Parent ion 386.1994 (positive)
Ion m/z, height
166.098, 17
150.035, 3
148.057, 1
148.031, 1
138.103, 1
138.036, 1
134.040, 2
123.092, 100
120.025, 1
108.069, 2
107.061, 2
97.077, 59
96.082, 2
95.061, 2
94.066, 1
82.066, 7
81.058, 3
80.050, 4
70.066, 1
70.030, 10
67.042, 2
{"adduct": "[M+H]+", "candidate_formulas": "C14H32ClN5O3S (+1.8 ppm), C20H24FN5O2 (+1.9 ppm), C18H29FN3O3P (-2.4 ppm), C18H34Cl2FNO2 (-7.6 ppm); 57 CHNOPSFCl formulas within 10 ppm", "formula": "C20H24FN5O2", "fragments": "123.092 C7H11N2+; 97.077 C5H9N2+; 82.066 C5H8N+; 70.030 C3H4NO+", "smiles": "Cc1c(C(C)NC(=O)N2CCC(Oc3ccc(C#N)cc3F)CC2)cnn1C", "instrument": "Bruker timsTOF Pro 2", "collision_energy": "60 eV", "ccs": "189.4"}
